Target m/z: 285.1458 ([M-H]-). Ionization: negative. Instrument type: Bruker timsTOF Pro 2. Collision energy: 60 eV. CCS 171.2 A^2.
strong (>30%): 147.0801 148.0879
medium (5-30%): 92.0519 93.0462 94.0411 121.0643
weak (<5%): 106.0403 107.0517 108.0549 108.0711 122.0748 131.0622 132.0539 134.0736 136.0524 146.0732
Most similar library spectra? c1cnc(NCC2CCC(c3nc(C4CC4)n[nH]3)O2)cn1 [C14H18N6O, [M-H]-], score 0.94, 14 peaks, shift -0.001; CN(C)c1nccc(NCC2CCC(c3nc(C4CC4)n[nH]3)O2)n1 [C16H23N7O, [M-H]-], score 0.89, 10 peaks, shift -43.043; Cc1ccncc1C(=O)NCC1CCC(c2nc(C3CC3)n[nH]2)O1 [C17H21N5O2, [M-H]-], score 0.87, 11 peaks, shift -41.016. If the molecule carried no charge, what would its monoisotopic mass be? 286.1542. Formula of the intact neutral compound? C14H18N6O. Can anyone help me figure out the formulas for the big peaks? 108.0549 C5H6N3-; 94.0411 C4H4N3-; 93.0462 C5H5N2-. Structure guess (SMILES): c1cnc(NCC2CCC(c3nc(C4CC4)n[nH]3)O2)nc1.
